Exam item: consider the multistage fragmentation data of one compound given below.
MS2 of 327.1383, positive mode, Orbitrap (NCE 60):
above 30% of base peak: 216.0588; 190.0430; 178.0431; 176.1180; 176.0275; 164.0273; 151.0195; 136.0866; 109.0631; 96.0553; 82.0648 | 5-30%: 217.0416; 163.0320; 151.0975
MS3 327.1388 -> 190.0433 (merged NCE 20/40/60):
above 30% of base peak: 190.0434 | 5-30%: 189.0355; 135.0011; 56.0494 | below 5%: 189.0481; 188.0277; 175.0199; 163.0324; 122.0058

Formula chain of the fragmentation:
C16H19N6S+ -(C7H11N3)-> C9H8N3S+
Q: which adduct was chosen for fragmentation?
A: [M+H]+
Q: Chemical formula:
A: C16H18N6S
Q: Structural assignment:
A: C1(c2nncn2C2CC2)CCN(c2ncnc3sccc23)CC1
